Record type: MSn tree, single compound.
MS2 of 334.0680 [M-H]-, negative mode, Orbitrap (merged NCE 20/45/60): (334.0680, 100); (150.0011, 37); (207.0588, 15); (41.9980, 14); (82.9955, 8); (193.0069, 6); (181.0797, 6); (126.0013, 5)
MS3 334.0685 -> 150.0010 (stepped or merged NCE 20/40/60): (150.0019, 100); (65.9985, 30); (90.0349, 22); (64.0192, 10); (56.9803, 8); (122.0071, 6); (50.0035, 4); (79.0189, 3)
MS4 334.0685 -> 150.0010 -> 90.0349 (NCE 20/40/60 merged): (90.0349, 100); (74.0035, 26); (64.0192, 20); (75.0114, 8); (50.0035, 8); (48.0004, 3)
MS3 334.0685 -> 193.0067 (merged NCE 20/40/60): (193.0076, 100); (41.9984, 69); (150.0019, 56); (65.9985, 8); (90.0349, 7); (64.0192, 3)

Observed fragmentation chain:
C15H16N3O2S2- -(C8H12N2OS)-> C7H4NOS- -(COS)-> C6H4N-
C15H16N3O2S2- -(C7H11NS)-> C8H5N2O2S-
{"formula": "C15H17N3O2S2", "smiles": "CCN1CCc2c(sc(NC(=O)c3cccs3)c2C(N)=O)C1"}
